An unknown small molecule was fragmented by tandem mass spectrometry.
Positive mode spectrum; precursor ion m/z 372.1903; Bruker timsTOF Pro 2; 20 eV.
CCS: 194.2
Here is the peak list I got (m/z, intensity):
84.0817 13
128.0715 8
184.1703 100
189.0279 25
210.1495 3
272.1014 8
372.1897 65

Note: [M+H]+ assumed; M = 372.1903 - 1.0073 = 371.1830 Da.
Considering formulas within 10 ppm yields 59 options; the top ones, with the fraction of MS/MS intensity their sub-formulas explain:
C13H22FN9O3 +0.2 ppm, 100%
C15H25F4N3O3 -0.5 ppm, 100%
C18H24F3N3O2 +2.6 ppm, 100%
C16H21N9O2 +3.2 ppm, 100%
C20H25N3O4 -4.0 ppm, 100%
Candidates C18H24F3N3O2 and C16H21N9O2 share identical fragment coverage; final call C18H24F3N3O2 (+2.6 ppm, RDBE 7).
Formulas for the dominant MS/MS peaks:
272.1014 C12H13F3N3O+, loss of C6H12O
189.0279 C7H4F3N2O+, loss of C11H21NO
184.1703 C11H22NO+, loss of C7H3F3N2O
128.0715 C6H10NO2+, loss of C12H15F3N2
84.0817 C5H10N+, loss of C13H15F3N2O2; tetrahydropyridinium (piperidine type)
Structure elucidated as O=C(Nc1cc(C(F)(F)F)ccn1)N1CCC(OCC2CCCC2)CC1; its formula is C18H24F3N3O2.
